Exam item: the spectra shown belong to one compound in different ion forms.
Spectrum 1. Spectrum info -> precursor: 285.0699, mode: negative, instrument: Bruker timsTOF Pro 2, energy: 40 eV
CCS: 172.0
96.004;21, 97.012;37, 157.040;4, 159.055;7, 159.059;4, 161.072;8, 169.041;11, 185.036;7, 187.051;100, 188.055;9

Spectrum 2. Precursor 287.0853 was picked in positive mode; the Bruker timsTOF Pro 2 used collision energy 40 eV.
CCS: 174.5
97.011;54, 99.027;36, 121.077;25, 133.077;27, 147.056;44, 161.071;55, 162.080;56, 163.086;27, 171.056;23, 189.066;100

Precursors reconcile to 286.0772 from 285.0699 as [M-H]-, 286.0780 from 287.0853 as [M+H]+.
FORMULA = C15H14N2O2S
FRAGMENTS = from the [M+H]+ precursor, 189.066 C10H9N2O2+; 162.080 C9H10N2O+; 161.071 C9H9N2O+; 147.056 C8H7N2O+; 97.011 C5H5S+
SMILES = c1(CC(=O)Nc2ccc3c(c2)CCC(=O)N3)cccs1
NAME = N-(2-oxo-1,2,3,4-tetrahydroquinolin-6-yl)-2-(thiophen-2-yl)acetamide
